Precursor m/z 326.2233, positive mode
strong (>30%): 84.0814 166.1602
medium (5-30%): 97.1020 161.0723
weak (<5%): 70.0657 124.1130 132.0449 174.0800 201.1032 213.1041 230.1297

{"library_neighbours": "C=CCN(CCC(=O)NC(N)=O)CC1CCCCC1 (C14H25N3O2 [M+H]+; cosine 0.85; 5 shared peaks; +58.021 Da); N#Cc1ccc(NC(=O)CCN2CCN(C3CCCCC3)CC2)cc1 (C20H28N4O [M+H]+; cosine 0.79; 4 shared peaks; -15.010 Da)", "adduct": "[M+H]+", "neutral_mass": "325.2154", "formula": "C20H27N3O", "name": "2-{[(cyclohexylmethyl)(cyclopropyl)amino]methyl}-3-methyl-3,4-dihydroquinazolin-4-one", "smiles": "Cn1c(CN(CC2CCCCC2)C2CC2)nc2ccccc2c1=O", "instrument": "Bruker timsTOF Pro 2", "collision_energy": "40 eV", "ccs": "181.1"}
